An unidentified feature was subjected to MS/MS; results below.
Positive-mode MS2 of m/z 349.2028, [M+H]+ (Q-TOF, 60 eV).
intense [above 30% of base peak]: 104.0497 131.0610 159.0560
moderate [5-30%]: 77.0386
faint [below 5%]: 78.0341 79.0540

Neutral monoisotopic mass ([M+H]+): 349.2028 - 1.0073 = 348.1955 Da
35 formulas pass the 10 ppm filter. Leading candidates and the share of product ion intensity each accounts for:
C21H24N4O +1.5 ppm, 100%
C18H25FN4O2 -1.8 ppm, 100%
C19H29N2O2P -3.3 ppm, 100%
C14H21FN10 +5.9 ppm, 100%
Equal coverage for C21H24N4O and C14H21FN10 in the MS/MS; the formula we report is C21H24N4O (+1.5 ppm, RDBE 12).
Main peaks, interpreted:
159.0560 C9H7N2O+, loss of C12H18N2
131.0610 C8H7N2+, loss of C13H18N2O
104.0497 C7H6N+, loss of C14H19N3O
79.0540 C6H7+, loss of C15H18N4O
77.0386 C6H5+, loss of C15H20N4O; phenyl
Structure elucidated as Cc1ccc(NC2CCN(C(=O)c3cn4ccc(C)cc4n3)CC2)cc1; its formula is C21H24N4O.
